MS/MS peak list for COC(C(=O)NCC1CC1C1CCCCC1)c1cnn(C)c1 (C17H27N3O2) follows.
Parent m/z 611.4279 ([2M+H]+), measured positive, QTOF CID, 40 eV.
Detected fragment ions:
95.0605: 3; 217.1716: 2; 246.1965: 3; 274.1918: 29; 306.2179: 100
